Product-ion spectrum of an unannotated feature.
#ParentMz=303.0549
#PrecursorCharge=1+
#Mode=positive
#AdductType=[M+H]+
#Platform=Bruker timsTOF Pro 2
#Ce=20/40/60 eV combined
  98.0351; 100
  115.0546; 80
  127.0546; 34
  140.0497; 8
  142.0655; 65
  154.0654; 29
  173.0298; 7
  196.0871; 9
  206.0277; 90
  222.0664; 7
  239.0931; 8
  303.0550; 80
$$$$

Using [M+H]+, the arithmetic 303.0549 - 1.0073 gives 302.0476 Da for M.
Exam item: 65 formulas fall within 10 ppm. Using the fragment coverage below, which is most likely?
C7H9F3N4O6 +0.7 ppm, 94%
C13H10N4O3S +0.9 ppm, 100%
C10H11FN4O4S -2.9 ppm, 94%
C9H9F2N6O2P -5.4 ppm, 96%
For C13H10N4O3S, m/z 239.0931 corresponds to C13H11N4O+; C9H9F2N6O2P offers no such fragment.
The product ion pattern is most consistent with C13H10N4O3S (mass error +0.9 ppm, RDBE 11).
Identify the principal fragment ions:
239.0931 C13H11N4O+, loss of sulfur dioxide (O2S)
206.0277 C10H8NO2S+, loss of C3H3N3O
154.0654 C11H8N+, loss of C2H3N3O3S
142.0655 C10H8N+, loss of C3H3N3O3S
140.0497 C10H6N+, loss of C3H5N3O3S
127.0546 C10H7+, loss of C3H4N4O3S
98.0351 C3H4N3O+, loss of C10H7NO2S
Final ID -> c12c3cccc1cccc2S(=O)(=O)N3Cc1nc(=O)[nH][nH]1 | C13H10N4O3S
